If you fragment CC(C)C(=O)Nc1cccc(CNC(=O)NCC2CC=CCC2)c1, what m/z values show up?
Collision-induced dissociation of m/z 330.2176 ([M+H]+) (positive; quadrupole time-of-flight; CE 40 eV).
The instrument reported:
95.0859:999 176.1074:728 112.1124:242 106.0656:203 133.1014:132 67.0546:112 148.1123:95 105.0701:76 159.0057:74 131.0860:68
